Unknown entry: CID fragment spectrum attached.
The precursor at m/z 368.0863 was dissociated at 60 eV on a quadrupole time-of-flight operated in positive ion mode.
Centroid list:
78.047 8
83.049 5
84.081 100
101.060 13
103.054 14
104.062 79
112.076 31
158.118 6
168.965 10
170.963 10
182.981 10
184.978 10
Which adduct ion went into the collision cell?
[M+H]+
Deduce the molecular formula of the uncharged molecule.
C17H22BrNO3
Identify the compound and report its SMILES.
CCOC(=O)C1CCCN(C(=O)CCc2cccc(Br)c2)C1
Library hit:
ethyl 1-[3-(3-bromophenyl)propanoyl]piperidine-3-carboxylate
